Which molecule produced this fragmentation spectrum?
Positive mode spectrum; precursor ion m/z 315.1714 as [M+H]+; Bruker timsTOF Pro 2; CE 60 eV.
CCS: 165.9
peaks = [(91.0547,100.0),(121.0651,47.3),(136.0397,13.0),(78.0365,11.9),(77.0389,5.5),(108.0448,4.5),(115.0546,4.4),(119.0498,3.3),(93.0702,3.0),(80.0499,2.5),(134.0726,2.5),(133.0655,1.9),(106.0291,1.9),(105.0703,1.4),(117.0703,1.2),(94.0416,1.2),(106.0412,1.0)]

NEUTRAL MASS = 314.1630
PRECURSOR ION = C18H23N2O3+
FRAGMENTS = 136.0397 C7H6NO2+; 121.0651 C8H9O+; 91.0547 C7H7+
DIAGNOSTIC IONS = 91.0547 = benzyl/tropylium; 77.0389 = phenyl
FORMULA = C18H22N2O3
RDBE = 9
GROUPS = amide; methoxy; benzene ring; pyridine
SMILES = COc1ccccc1CC(C)N(C)C(=O)c1cccnc1OC
